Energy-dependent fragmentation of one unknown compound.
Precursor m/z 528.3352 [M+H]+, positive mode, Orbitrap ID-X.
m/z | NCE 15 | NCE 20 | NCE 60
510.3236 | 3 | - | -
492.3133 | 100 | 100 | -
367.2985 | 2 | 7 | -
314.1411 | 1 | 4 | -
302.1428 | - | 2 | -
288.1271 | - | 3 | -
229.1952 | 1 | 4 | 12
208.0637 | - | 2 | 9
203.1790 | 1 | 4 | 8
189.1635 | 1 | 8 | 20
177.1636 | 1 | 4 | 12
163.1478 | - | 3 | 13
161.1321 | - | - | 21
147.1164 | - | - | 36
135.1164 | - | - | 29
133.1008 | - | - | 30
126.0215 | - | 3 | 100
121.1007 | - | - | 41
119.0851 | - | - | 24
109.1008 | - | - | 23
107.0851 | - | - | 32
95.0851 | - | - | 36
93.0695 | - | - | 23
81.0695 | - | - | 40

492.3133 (C28H46NO4S+) dominates at low energy and 126.0215 (C2H8NO3S+) at high energy.
Q: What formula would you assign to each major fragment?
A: 492.3133 C28H46NO4S+, 229.1952 C17H25+, 189.1635 C14H21+, 177.1636 C13H21+, 163.1478 C12H19+, 161.1321 C12H17+, 147.1164 C11H15+, 135.1164 C10H15+
Q: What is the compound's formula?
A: C28H49NO6S
Q: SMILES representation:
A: CCC1C(O)C2C3CCC(C(C)CCC(=O)NCCS(=O)(=O)O)C3(C)CCC2C2(C)CCC(O)CC12
Q: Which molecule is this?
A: Tauro-Obeticholic acid
